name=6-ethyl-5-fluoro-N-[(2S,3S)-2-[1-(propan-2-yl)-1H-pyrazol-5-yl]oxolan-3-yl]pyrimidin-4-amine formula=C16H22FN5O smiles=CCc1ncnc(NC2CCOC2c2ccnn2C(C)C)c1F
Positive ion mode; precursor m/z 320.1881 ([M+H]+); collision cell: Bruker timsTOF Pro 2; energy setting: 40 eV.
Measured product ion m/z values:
142.0786   100 = C6H9FN3+, 260.1308   93 = C13H15FN5+, 119.0611   58, 207.1048   43,
109.0766   42 = C6H9N2+, 240.1250   41, 187.0984   39, 137.0715   38 = C7H9N2O+
Collision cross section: 176.3
